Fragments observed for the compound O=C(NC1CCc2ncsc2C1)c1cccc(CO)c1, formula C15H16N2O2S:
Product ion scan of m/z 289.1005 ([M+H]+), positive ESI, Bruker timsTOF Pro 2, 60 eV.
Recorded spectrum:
strong (>30%): 77.039 111.027 138.038
medium (5-30%): 67.055 89.039 91.055 94.066 104.050 112.025 123.014 136.022
weak (<5%): 70.995 79.055 85.011 98.006 109.011 121.012 135.045
